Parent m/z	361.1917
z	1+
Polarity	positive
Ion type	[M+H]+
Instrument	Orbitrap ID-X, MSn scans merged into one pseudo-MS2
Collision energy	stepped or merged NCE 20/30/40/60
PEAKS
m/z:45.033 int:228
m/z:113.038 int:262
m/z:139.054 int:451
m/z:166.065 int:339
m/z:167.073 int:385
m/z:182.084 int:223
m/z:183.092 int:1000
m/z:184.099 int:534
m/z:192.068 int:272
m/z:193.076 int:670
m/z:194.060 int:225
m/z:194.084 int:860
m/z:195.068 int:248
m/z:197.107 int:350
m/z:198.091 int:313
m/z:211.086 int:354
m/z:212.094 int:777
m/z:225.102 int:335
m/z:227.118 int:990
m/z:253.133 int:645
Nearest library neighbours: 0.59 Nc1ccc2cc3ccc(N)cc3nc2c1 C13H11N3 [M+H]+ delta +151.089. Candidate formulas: C20H25FN2O3 (-1.4 ppm), C14H26FN6O2P (+1.5 ppm), C13H22F2N8O2 (+2.9 ppm); 28 CHNOPSFCl formulas within 5 ppm. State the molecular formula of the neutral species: C20H25FN2O3. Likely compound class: Styrenes. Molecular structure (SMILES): CNc1ccc(C=Cc2ccc(OCCOCCOCCF)nc2)cc1. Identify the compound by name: Flobetapir.
